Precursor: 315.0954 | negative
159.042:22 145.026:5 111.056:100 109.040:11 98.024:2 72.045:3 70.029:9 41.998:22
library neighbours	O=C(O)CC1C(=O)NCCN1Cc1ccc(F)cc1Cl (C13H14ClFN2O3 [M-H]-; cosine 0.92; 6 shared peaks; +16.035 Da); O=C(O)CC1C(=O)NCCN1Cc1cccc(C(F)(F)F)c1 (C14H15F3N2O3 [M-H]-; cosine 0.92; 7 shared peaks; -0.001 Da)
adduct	[M-H]-
neutral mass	316.1035
formula	C14H15F3N2O3
smiles	c1(C(F)(F)F)ccccc1CN1CCNC(=O)C1CC(=O)O
instrument	Orbitrap ID-X
collision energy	60% (normalized)
